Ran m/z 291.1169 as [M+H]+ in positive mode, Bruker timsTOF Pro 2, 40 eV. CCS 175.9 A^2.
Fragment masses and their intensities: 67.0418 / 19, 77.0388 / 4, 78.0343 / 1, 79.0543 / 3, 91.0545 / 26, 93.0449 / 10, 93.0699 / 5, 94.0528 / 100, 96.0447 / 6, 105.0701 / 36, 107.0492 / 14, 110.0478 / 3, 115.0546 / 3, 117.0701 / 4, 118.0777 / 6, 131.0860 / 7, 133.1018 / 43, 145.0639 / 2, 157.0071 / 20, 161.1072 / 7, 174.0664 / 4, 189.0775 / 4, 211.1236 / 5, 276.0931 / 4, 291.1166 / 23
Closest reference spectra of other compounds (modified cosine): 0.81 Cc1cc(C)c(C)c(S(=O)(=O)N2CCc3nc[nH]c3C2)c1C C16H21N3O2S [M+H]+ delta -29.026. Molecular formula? C15H18N2O2S. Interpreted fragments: 157.0071 C5H5N2O2S+, 133.1018 C10H13+, 131.0860 C10H11+, 118.0777 C9H10+, 117.0701 C9H9+, 94.0528 C5H6N2+, 93.0449 C5H5N2+, 77.0388 C6H5+. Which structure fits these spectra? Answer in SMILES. CC(C)(C)c1ccc(S(=O)(=O)Nc2ccncc2)cc1.
